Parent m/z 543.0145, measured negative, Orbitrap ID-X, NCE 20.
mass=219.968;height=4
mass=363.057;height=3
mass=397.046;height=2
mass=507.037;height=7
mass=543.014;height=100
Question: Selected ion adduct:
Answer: [M-H]-
Question: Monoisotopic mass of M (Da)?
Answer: 544.0238
Question: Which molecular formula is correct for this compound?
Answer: C23H17Cl2F3N2O4S
Question: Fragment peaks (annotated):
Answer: 219.968 C7HF3NO2S-
Question: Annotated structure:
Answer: COc1cc2c(cc1OC)CN(C(=O)c1c(Sc3c(Cl)cccc3Cl)cc(C(F)(F)F)[nH]c1=O)C2
